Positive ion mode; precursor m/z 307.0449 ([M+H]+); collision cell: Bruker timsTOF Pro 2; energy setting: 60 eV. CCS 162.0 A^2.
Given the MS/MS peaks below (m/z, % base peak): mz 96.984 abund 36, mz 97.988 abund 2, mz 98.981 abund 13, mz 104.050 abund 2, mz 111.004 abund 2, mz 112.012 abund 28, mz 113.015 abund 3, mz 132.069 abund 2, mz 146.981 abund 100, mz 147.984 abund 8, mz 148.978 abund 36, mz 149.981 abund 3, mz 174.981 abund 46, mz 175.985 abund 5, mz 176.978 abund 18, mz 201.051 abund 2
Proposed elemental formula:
C15H9ClF2N2O
Report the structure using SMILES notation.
c1(NC(=O)c2cc(F)c(F)cc2Cl)ccccc1CC#N
